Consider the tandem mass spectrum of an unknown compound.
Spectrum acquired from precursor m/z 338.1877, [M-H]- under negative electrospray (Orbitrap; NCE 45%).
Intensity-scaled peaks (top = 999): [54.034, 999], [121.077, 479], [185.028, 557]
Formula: C20H25N3O2
Smiles: Cn1nc(C2CC2)cc1CNC(=O)C1CCCOC1c1ccccc1
